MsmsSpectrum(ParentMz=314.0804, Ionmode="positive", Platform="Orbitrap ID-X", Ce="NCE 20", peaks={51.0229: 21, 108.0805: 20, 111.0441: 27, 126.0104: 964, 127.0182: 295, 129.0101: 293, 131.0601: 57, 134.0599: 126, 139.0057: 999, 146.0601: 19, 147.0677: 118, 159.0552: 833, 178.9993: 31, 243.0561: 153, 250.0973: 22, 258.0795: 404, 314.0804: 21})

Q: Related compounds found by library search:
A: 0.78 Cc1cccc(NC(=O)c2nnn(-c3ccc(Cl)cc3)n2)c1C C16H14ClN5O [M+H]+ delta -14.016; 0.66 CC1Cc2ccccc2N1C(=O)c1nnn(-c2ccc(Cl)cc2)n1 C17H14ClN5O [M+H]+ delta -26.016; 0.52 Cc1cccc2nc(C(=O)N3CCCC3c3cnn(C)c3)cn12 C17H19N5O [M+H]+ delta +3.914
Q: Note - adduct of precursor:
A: [M+H]+
Q: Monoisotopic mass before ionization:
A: 313.0730
Q: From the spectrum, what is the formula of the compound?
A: C15H12ClN5O
Q: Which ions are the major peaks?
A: 134.0599 C8H8NO+
Q: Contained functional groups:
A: amide; benzene ring; aryl chloride
Q: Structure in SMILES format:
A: CN(C(=O)c1nnn(-c2ccc(Cl)cc2)n1)c1ccccc1
